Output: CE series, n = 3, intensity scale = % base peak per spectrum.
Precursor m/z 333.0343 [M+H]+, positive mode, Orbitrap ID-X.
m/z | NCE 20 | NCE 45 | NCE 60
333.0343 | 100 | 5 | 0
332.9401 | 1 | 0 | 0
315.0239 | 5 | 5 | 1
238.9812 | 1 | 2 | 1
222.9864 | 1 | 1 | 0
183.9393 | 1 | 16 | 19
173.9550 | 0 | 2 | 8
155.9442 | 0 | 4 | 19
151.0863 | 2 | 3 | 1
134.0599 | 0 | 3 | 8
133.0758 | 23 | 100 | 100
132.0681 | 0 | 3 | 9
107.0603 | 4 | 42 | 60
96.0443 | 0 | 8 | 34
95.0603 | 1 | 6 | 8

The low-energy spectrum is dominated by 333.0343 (C14H14BrN4O+), the high-energy spectrum by 133.0758 (C8H9N2+).
What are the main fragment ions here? 183.9393 C6H3BrNO+, 155.9442 C5H3BrN+, 133.0758 C8H9N2+, 107.0603 C6H7N2+
Composition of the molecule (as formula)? C14H13BrN4O
Deduced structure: O=C(NC1CN(c2ccccn2)C1)c1cncc(Br)c1
Name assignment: 5-bromo-N-[1-(pyridin-2-yl)azetidin-3-yl]pyridine-3-carboxamide
